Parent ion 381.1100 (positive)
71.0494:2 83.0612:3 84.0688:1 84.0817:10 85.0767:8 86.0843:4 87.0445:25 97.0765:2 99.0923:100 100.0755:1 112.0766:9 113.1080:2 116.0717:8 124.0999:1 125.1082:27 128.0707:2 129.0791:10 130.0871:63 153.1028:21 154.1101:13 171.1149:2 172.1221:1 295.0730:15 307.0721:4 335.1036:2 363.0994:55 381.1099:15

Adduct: [M+H]+
Candidate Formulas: C15H18Cl2N8 (-1.1 ppm), C15H19F3N2O4S (+2.5 ppm), C14H17FN8S2 (+6.7 ppm), C19H11F3N6 (+7.9 ppm); 162 CHNOPSFCl formulas within 10 ppm
Formula: C15H19F3N2O4S
Fragments: 363.0994 C15H18F3N2O3S+; 130.0871 C6H12NO2+; 125.1082 C7H13N2+; 99.0923 C5H11N2+; 87.0445 C4H7O2+
Smiles: OC(=O)CCCN1CCN(S(=O)(=O)c2cccc(C(F)(F)F)c2)CC1
Instrument: Bruker timsTOF Pro 2
Collision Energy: 40 eV
Ccs: 185.7
